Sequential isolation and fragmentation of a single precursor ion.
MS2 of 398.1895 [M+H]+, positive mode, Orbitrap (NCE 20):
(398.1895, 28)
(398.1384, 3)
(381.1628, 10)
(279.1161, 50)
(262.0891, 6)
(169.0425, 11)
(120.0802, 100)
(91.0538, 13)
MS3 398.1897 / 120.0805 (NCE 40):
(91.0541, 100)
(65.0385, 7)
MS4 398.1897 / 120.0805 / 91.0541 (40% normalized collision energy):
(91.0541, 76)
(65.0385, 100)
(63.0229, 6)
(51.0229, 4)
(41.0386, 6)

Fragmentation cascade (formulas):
C22H28N3O2S+, minus C14H18N2O2S gives C8H10N+, minus CH3N gives C7H7+
Give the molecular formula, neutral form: C22H27N3O2S
Proposed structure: NC(=O)c1c(NC(=O)C2CCCCC2)sc2c1CCN(Cc1ccccc1)C2
